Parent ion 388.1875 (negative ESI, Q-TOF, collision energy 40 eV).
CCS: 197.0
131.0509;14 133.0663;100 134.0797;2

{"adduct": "[M+HCOO]-", "formula": "C19H25N3O3", "smiles": "Cc1noc(C)c1CNC(=O)N1CCOC(CCc2ccccc2)C1"}
